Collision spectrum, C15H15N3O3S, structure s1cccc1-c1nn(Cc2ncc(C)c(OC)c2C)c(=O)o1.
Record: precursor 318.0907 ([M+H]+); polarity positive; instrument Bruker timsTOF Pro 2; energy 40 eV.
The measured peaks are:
strong (>30%): 165.1027 136.0762 [C8H10NO+] 149.0715 106.0658 [C7H8N+] 163.0871
medium (5-30%): 123.0685 [C7H9NO+] 150.0810 191.0822
CCS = 174.8
